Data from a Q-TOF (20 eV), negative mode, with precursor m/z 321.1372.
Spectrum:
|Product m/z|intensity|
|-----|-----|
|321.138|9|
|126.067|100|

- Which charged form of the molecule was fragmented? [M-H]-
- Formula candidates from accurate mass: C15H19FN4O3 (+1.1 ppm), C10H23ClN8S (-3.2 ppm), C10H19F5N4O2 (+5.2 ppm), C13H16F2N8 (-6.6 ppm); 37 CHNOPSFCl formulas within 10 ppm
- Formula: C15H19FN4O3
- Interpreted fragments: 126.067 C5H8N3O-
- Structure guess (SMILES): N(C(=O)c1ccc(F)cc1O)C(C)(C)c1noc(CN(C)C)n1
